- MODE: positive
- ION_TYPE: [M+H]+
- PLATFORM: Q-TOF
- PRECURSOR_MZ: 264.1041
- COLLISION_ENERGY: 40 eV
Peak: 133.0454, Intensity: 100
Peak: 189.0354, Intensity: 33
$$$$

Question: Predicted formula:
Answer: C14H14FNO3
Question: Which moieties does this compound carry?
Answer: amide; alcohol; benzene ring; furan; aryl fluoride
Question: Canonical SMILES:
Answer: CC(O)CNC(=O)c1ccc(-c2ccccc2F)o1
